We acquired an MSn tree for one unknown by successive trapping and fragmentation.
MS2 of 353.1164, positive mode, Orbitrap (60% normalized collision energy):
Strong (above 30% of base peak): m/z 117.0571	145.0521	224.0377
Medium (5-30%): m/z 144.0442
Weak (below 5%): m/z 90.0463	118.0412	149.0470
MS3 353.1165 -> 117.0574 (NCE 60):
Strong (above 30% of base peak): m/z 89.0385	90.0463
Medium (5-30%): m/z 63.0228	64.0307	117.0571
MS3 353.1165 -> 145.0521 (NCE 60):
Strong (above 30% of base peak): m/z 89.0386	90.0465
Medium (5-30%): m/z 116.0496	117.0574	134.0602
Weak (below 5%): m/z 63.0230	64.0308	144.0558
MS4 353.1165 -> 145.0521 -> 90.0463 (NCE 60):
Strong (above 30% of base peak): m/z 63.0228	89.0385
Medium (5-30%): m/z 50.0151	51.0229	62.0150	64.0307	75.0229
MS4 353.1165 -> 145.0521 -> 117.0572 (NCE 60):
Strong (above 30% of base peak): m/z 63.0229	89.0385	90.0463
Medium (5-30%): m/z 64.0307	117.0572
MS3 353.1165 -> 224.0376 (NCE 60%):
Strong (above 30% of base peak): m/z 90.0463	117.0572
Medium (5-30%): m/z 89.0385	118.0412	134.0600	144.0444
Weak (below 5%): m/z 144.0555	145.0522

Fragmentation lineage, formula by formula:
C16H21N2O5S+ -(C8H14NO5S)-> C8H7N+
C16H21N2O5S+ -(C7H14NO4S)-> C9H7NO+ -(C2HNO)-> C7H6+
C16H21N2O5S+ -(C7H14NO4S)-> C9H7NO+ -(CO)-> C8H7N+
C16H21N2O5S+ -(C6H11NO2)-> C10H10NO3S+
{"adduct": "[M+H]+", "formula": "C16H20N2O5S", "smiles": "OC(=O)C1CCCN(C(=O)c2ccc3c(c2)CCN3S(C)(=O)=O)C1"}
